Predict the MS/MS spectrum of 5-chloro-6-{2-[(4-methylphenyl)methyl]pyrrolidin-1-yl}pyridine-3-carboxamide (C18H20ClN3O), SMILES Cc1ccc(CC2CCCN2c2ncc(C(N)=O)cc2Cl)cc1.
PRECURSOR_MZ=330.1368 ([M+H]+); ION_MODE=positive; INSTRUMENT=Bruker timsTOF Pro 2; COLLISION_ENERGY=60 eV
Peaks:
# s (over 30%)
105.0703 [C8H9+] 184.0278 [C7H7ClN3O+]
# m (5 to 30%)
77.0385 [C6H5+] 79.0542 [C6H7+] 91.0546 [C7H7+] 103.0546 [C8H7+] 111.9953 [C5H3ClN+] 115.0546 [C9H7+] 116.0621 [C9H8+] 129.0701 [C10H9+] 139.0062 [C6H4ClN2+] 167.0011 [C7H4ClN2O+]
Collision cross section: 171.9
